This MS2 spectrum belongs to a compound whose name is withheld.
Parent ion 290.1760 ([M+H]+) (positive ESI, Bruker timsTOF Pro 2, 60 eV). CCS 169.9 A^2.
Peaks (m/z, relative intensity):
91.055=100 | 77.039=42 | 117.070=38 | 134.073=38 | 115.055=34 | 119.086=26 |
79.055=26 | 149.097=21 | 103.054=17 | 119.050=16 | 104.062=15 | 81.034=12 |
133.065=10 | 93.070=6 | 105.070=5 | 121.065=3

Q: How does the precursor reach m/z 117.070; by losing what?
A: C8H15NO3
Q: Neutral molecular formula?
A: C17H23NO3
Q: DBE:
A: 7
Q: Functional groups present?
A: amide, methoxy, benzene ring
Q: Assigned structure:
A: COc1cc(CCNC(=O)C2CC3CCC2O3)ccc1C
